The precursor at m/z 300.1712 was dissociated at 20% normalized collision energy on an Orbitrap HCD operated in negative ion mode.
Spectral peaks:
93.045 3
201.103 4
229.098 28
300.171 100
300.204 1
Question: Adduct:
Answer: [M-H]-
Question: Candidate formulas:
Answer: C12H24ClN7 (+1.0 ppm), C17H23N3O2 (-1.8 ppm), C10H23N9S (-4.1 ppm); 9 CHNOPSFCl formulas within 5 ppm
Question: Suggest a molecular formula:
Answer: C17H23N3O2
Question: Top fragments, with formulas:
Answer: 229.098 C13H13N2O2-; 201.103 C12H13N2O-; 93.045 C5H5N2-
Question: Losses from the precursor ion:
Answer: C4H9N (pyrrolidine) to 229.098
Question: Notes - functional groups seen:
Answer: amide, pyridine, pyrrolidine
Question: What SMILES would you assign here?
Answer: O=C(Nc1ccncc1)C1CCCCC1C(=O)N1CCCC1
